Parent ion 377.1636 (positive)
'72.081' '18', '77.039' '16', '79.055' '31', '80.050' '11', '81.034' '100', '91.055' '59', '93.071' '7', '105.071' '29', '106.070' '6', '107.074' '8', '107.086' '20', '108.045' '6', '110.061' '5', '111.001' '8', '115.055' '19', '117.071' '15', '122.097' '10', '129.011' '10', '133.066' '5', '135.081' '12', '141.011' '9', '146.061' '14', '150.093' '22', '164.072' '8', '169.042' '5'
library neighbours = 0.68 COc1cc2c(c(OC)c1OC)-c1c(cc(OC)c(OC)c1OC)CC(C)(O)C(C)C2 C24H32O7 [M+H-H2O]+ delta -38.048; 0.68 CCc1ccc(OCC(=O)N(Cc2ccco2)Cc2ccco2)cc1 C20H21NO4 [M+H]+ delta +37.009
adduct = [M+H]+
candidate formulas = C17H28O7S (+2.0 ppm), C20H25ClN2O3 (+2.5 ppm), C10H25FN6O6S (+6.1 ppm), C13H30FN2O5PS (-9.0 ppm), C20H22F2N2O3 (-9.4 ppm); 102 CHNOPSFCl formulas within 10 ppm
formula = C20H25ClN2O3
fragments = 150.093 C9H12NO+, 107.086 C8H11+, 105.071 C8H9+, 81.034 C5H5O+, 79.055 C6H7+
diagnostic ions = 77.039 = phenyl
smiles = CC(C)(Oc1ccc(Cl)cc1)C(=O)NCC(c1ccco1)N1CCCC1
name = 2-(4-chlorophenoxy)-N-[2-(furan-2-yl)-2-(pyrrolidin-1-yl)ethyl]-2-methylpropanamide
instrument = Bruker timsTOF Pro 2
collision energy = 60 eV
ccs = 194.3
